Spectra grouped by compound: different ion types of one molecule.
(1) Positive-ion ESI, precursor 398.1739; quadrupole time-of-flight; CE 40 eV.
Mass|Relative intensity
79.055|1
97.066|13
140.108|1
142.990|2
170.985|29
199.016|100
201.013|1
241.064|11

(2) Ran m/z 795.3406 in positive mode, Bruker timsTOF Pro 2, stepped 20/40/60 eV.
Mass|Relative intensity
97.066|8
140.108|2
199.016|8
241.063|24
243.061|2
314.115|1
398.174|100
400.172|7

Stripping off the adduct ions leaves 397.1666 from 398.1739 as [M+H]+; 397.1667 from 795.3406 as [2M+H]+.
Formula: C20H28ClNO5
Fragments: from the [M+H]+ precursor, 241.064 C12H14ClO3+; 199.016 C9H8ClO3+; 97.066 C6H9O+
Smiles: CCCOc1c(Cl)cc(C(=O)N2CCOC3(CCCOC3)C2)cc1OCC
